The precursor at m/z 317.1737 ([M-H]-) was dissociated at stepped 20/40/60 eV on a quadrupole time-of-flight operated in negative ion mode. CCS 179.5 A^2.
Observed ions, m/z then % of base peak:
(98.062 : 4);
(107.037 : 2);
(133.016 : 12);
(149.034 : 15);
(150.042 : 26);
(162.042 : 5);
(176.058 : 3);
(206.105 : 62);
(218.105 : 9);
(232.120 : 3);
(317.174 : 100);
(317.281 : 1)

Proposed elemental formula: C15H22N6O2
Which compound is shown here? 1-{1-tert-butyl-4-oxo-1H,4H,5H-pyrazolo[3,4-d]pyrimidin-6-yl}piperidine-3-carboxamide
Structural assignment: CC(C)(C)n1ncc2c(=O)[nH]c(N3CCCC(C(N)=O)C3)nc21
